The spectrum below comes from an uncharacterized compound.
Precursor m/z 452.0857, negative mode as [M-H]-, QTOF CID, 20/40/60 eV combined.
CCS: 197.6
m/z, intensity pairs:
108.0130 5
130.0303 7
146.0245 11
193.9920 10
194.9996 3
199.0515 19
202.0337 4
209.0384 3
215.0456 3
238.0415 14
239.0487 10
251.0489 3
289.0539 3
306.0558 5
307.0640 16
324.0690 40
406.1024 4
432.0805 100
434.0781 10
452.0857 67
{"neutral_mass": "453.0925", "precursor_ion": "C20H20ClFN3O4S-", "fragments": "432.0805 C20H19ClN3O4S-, 307.0640 C18H12ClN2O-, 199.0515 C11H7N2O2-", "neutral_losses": "FH (hydrogen fluoride) to 432.0805", "formula": "C20H21ClFN3O4S", "rdbe": "11", "groups": "amide; lactam; sulfonamide; benzene ring; piperazine; aryl fluoride; aryl chloride", "smiles": "CCNS(=O)(=O)c1ccc(F)c(C(=O)N2CCN(Cc3cccc(Cl)c3)C(=O)C2)c1"}
